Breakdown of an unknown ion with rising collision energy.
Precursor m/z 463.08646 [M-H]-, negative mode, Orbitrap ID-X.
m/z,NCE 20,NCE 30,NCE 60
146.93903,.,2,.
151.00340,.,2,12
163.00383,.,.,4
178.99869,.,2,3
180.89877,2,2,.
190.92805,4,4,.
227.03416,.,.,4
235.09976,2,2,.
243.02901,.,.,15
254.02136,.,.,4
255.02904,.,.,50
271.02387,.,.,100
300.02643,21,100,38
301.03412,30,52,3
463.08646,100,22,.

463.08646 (C21H19O12-) dominates at low energy and 271.02387 (C14H7O6-) at high energy.
Question: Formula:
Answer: C21H20O12
Question: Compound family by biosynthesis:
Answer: Shikimates and Phenylpropanoids / Flavonoids / Flavonols
Question: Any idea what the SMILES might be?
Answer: O=c1c(OC2OC(CO)C(O)C(O)C2O)c(-c2ccc(O)c(O)c2)oc2cc(O)cc(O)c12
